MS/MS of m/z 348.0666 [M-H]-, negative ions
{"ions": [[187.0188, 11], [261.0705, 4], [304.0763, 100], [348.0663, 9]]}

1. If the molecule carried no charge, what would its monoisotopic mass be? 349.0732
2. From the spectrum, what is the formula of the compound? C15H15N3O5S
3. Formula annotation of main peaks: 304.0763 C14H14N3O3S-; 261.0705 C13H13N2O2S-
4. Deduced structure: Cn1cc(S(=O)(=O)N2CC(C(=O)O)c3ccccc32)cc1C(N)=O
5. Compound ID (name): 1-[(5-carbamoyl-1-methyl-1H-pyrrol-3-yl)sulfonyl]-2,3-dihydro-1H-indole-3-carboxylic acid
6. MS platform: Bruker timsTOF Pro 2
7. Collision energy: 20 eV
8. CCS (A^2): 166.5
